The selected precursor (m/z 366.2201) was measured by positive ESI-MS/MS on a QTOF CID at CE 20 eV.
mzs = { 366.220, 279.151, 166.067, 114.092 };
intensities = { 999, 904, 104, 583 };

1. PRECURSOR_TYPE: [M+H]+
2. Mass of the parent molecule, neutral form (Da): 365.2115
3. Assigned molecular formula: C19H28FN3O3
4. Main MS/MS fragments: 279.151 C15H20FN2O2+; 166.067 C9H9FNO+; 114.092 C6H12NO+
5. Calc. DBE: 7
6. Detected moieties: amide, tertiary amine, benzene ring, morpholine, aryl fluoride
7. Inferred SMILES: CCN1CCOCC1C(=O)NCC(c1cccc(F)c1)N1CCOCC1
8. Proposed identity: 4-ethyl-N-[2-(3-fluorophenyl)-2-(morpholin-4-yl)ethyl]morpholine-3-carboxamide
